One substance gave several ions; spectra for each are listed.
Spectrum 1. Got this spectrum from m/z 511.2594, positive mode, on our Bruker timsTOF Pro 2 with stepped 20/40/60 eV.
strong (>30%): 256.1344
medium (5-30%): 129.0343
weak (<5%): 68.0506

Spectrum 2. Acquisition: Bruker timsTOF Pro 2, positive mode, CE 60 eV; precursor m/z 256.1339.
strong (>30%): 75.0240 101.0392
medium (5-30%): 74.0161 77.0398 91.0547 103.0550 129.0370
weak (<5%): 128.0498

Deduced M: 255.1261 from 511.2594 as [2M+H]+, 255.1266 from 256.1339 as [M+H]+.
Q: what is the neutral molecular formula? C16H17NO2
Label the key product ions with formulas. from the [2M+H]+ precursor, 256.1344 C16H18NO2+; 129.0343 C9H5O+
Q: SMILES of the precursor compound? C12CCC(CC(O)C1)N2C(=O)c1ccc(C#C)cc1
